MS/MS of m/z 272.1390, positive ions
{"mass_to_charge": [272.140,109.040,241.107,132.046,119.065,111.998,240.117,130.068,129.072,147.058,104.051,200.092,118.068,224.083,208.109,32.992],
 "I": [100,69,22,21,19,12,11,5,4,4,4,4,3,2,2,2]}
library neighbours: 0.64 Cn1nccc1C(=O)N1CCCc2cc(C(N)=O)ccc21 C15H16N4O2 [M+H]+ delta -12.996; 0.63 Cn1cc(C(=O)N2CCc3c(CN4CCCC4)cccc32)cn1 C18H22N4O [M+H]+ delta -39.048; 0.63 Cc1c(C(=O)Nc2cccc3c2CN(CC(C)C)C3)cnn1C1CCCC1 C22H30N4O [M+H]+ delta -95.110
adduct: [M+H]+
formula: C15H17N3O2
fragments: 240.117 C14H14N3O+; 132.046 C8H6NO+; 109.040 C5H5N2O+
neutral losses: CH4O (methanol) to 240.117
smiles: n1ccc(C(=O)N2CC(OC)Cc3ccccc32)n1C
instrument: Bruker timsTOF Pro 2
collision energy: stepped 20/40/60 eV
ccs: 160.1
